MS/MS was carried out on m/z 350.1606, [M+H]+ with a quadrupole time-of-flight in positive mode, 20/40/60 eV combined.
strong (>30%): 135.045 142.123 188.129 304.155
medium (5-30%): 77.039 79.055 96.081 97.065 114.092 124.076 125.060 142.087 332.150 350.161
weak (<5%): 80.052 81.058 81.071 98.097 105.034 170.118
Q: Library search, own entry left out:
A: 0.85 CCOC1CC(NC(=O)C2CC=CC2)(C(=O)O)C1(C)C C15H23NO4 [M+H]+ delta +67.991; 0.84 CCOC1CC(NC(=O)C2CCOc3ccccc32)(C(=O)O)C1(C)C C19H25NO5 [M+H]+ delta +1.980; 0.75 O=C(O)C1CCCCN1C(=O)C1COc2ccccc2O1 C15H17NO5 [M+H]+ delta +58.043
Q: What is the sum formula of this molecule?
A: C18H23NO6
Q: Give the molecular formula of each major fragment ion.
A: 304.155 C17H22NO4+; 142.123 C8H16NO+; 135.045 C8H7O2+
Q: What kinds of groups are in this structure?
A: carboxylic acid; amide; benzene ring
Q: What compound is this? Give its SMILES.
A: CCOC1CC(NC(=O)Cc2ccc3c(c2)OCO3)(C(=O)O)C1(C)C
